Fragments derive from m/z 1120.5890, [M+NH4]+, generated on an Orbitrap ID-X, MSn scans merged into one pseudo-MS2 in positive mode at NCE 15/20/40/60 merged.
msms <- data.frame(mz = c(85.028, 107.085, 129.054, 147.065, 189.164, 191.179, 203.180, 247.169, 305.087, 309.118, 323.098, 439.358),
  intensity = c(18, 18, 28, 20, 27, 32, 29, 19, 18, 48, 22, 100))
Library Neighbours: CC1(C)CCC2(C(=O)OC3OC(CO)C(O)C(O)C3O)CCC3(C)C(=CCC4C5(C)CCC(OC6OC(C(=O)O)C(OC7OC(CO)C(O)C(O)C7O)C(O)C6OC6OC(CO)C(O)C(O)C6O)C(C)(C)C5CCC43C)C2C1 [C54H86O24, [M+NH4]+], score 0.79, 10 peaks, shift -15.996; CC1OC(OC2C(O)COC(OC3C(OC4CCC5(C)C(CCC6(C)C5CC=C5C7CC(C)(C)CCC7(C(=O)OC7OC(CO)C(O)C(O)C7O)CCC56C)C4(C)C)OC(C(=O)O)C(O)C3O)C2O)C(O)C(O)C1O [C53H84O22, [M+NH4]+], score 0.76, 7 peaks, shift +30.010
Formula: C54H86O23
Precursor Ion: C54H90NO23+
Fragments: 147.065 C6H11O4+, 129.054 C6H9O3+, 85.028 C4H5O2+
Class: Terpene glycosides
Np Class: Terpenoids; Triterpenoids
Groups: carboxylic acid; ester; alcohol; glycoside
Smiles: CC1OC(OC2C(C(=O)O)OC(OC3CCC4(C)C(CCC5(C)C4CC=C4C6CC(C)(C)CCC6(C(=O)OC6OC(CO)C(O)C(O)C6O)CCC45C)C3(C)C)C(OC3OC(CO)C(O)C(O)C3O)C2O)C(O)C(O)C1O
Reported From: Schefflera arboricola
